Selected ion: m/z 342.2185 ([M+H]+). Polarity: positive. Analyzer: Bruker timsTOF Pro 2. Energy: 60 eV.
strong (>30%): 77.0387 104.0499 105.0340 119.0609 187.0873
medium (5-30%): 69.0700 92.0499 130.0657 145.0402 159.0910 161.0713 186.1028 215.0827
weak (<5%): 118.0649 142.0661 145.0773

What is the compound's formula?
C20H27N3O2
Best-matching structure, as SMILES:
O=C(CCCc1nnc(-c2ccccc2)o1)NC1CCCCCCC1
